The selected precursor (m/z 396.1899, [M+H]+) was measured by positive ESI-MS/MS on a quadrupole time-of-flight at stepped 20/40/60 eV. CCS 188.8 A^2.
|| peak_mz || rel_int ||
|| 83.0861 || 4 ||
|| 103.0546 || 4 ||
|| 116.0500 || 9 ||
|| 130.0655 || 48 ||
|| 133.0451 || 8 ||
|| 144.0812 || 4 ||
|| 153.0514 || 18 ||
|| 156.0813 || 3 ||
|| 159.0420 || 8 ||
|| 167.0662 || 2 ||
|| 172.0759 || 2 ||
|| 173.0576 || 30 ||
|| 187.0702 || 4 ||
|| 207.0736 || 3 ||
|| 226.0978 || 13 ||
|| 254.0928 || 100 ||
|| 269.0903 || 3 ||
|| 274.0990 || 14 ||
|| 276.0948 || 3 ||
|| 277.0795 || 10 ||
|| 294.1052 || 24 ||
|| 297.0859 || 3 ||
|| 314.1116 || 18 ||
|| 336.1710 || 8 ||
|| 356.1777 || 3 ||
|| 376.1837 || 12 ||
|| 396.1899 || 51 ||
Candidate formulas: C15H22FN9O3 (-0.9 ppm), C16H34N3O2PS2 (-1.0 ppm), C20H24F3N3O2 (+1.4 ppm), C19H32Cl2FNO2 (+8.1 ppm); 84 CHNOPSFCl formulas within 10 ppm
Provide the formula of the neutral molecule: C20H24F3N3O2
Rings/DBs: 9
Structure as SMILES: CC(Cc1nc(CC(=O)NC2CCCCC2)no1)c1cccc(C(F)(F)F)c1
